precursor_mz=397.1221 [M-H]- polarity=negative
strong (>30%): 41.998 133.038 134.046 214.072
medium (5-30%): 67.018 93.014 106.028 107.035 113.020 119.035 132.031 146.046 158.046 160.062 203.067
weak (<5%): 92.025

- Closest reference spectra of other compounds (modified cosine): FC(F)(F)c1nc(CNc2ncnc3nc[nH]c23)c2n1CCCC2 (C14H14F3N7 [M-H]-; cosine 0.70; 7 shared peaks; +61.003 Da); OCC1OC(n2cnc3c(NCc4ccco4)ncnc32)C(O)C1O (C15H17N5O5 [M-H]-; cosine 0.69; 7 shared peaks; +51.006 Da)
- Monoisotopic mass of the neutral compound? 398.1303
- Chemical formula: C19H16F2N6O2
- Unsaturation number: 14
- Please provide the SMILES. O=C(NCCn1ncc2c(NCc3ccco3)ncnc21)c1ccc(F)cc1F
- MS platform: Orbitrap ID-X
- CE: 60% (normalized)
